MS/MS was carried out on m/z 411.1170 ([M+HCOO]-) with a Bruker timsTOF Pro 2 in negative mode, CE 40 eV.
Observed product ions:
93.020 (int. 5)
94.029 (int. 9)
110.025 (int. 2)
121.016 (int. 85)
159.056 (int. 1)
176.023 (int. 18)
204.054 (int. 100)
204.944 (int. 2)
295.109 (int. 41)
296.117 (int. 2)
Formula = C18H17F3N2O3
Name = 1-[6-(benzyloxy)pyridine-3-carbonyl]-3-(trifluoromethyl)pyrrolidin-3-ol
Smiles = O=C(c1ccc(OCc2ccccc2)nc1)N1CCC(O)(C(F)(F)F)C1
